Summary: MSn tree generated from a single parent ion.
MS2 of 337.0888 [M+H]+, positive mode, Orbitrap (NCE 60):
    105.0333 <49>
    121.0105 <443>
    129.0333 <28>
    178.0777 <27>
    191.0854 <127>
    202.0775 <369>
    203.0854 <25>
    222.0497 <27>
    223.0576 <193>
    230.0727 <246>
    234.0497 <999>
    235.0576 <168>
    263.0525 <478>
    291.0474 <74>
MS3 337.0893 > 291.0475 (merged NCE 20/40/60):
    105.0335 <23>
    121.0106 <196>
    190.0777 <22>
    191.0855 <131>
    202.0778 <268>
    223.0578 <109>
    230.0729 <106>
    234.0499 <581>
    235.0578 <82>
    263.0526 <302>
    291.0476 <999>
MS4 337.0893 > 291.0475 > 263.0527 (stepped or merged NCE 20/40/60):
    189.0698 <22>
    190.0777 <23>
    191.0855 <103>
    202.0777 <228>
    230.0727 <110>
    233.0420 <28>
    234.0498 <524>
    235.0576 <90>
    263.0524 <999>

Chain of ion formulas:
C20H17O3S+ -(C2H6O)-> C18H11O2S+ -(CO)-> C17H11OS+
Deduce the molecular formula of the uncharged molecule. C20H16O3S. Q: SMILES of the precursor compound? CCOC(=O)c1c(-c2ccccc2)cc(-c2ccccc2)sc1=O. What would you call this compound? ethyl 2-oxo-4,6-diphenyl-2H-thiopyran-3-carboxylate.
